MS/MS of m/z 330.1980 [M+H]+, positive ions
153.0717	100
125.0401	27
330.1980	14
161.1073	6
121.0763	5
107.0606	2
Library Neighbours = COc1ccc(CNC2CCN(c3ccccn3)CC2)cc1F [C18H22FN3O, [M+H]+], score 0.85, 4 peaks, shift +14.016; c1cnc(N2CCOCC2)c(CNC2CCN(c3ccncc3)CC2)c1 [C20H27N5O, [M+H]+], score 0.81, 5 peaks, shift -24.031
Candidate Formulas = C19H24FN3O (+1.2 ppm), C11H23N9O3 (-5.0 ppm), C13H26F3N3O3 (-5.8 ppm), C15H30ClF2NO2 (-7.9 ppm), C12H29FN3O4P (+8.4 ppm); 24 CHNOPSFCl formulas within 10 ppm
Formula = C19H24FN3O
Rdbe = 9
Smiles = CCOc1ccc(CNC2CCN(c3ccccn3)CC2)cc1F
Name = N-[(4-ethoxy-3-fluorophenyl)methyl]-1-(pyridin-2-yl)piperidin-4-amine
Instrument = Bruker timsTOF Pro 2
Collision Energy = 20 eV
Ccs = 178.8
